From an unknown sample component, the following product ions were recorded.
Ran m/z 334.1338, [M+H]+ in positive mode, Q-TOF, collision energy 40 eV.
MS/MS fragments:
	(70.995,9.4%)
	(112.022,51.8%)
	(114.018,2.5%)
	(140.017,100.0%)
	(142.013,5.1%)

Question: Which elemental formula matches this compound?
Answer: C15H19N5O2S
Question: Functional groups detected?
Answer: amide; methoxy; aniline nitrogen; piperazine; thiazole; pyrimidine
Question: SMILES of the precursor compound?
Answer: COc1ccnc(N2CCN(C(=O)c3sc(C)nc3C)CC2)n1
Question: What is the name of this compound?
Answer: 2-[4-(2,4-dimethyl-1,3-thiazole-5-carbonyl)piperazin-1-yl]-4-methoxypyrimidine
